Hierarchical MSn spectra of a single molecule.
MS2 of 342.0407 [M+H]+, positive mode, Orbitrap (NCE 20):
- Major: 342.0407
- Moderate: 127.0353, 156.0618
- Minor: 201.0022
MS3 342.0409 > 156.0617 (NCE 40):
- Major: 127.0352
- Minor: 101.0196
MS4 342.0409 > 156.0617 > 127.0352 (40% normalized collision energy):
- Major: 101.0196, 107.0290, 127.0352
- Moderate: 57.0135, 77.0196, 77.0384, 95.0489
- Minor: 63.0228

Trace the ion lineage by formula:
C14H15BrF2N3+ -(C6H7BrN2)-> C8H8F2N+ -(CH3N)-> C7H5F2+
formula: C14H14BrF2N3
smiles: Fc1ccc(CN2CC(Cn3cc(Br)cn3)C2)cc1F
name: 4-bromo-1-({1-[(3,4-difluorophenyl)methyl]azetidin-3-yl}methyl)-1H-pyrazole
